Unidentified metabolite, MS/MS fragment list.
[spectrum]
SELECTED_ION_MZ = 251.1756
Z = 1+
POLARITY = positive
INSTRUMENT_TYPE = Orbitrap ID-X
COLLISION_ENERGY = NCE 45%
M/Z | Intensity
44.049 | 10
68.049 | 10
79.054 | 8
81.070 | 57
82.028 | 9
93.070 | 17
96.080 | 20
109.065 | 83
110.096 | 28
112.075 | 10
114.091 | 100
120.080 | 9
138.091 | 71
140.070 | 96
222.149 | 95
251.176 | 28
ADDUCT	[M+H]+
FORMULA	C14H22N2O2
SMILES	O=C(C1CC12CCNCC2)N1CC2CCC(C1)O2
